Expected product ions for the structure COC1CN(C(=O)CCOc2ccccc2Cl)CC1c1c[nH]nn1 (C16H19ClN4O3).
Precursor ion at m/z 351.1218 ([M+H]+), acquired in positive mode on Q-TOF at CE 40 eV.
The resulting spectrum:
30-100%	80.0497 / 82.0651 / 92.0498 / 109.0765 / 124.0757 / 137.0827 / 141.0106 / 169.1089
